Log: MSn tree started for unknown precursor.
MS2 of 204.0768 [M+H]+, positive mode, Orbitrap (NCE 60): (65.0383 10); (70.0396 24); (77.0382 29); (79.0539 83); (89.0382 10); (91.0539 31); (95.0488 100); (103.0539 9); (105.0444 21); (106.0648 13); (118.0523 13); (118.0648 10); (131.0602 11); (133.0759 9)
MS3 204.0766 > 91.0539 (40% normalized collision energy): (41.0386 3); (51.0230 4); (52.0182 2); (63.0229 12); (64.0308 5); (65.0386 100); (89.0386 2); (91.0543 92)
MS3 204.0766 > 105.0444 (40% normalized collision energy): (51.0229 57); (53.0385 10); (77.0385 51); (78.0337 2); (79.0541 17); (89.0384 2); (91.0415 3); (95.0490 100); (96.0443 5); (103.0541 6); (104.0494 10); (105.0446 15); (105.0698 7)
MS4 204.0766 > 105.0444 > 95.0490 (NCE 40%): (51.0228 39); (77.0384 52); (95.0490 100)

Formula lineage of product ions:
C10H10N3O2+ -(C3H3N3O2)-> C7H7+
Write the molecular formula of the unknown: C10H9N3O2. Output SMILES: Cc1cc(-n2cncn2)ccc1C(=O)O. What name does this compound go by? 2-methyl-4-(1H-1,2,4-triazol-1-yl)benzoic acid.
